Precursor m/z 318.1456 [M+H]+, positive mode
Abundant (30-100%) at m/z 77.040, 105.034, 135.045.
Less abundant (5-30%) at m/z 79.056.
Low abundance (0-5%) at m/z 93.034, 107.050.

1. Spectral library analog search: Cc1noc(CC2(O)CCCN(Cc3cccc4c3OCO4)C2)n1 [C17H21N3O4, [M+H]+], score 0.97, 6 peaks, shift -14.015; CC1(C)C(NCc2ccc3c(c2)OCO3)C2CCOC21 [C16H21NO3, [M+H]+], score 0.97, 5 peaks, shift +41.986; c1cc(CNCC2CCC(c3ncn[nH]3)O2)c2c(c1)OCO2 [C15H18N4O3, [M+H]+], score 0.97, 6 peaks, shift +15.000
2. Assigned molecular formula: C16H19N3O4
3. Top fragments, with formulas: 135.045 C8H7O2+; 105.034 C7H5O+; 79.056 C6H7+; 77.040 C6H5+
4. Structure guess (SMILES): Cc1nnc(C2CN(Cc3cccc4c3OCO4)CC(C)O2)o1
5. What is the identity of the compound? (2R,6R)-4-[(1,3-dioxaindan-4-yl)methyl]-2-methyl-6-(5-methyl-1,3,4-oxadiazol-2-yl)morpholine
6. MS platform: Bruker timsTOF Pro 2
7. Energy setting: 60 eV
8. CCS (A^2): 177.3
